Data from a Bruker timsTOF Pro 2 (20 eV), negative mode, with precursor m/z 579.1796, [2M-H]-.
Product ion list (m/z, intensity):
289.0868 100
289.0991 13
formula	C11H18N2O5S
precursor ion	C22H35N4O10S2-
